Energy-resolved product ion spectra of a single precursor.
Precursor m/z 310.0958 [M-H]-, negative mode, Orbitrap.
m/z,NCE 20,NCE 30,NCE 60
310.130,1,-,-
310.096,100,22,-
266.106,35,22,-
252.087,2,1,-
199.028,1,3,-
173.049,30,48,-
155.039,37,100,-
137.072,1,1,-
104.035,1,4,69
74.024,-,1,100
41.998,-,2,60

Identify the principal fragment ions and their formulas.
266.106 C13H17ClN3O-, 155.039 C7H8ClN2-, 41.998 CNO-
Write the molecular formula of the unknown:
C14H18ClN3O3
Structure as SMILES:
CC(C)c1ncc(Cl)c(C(=O)N2CCC(C)(C(=O)O)C2)n1
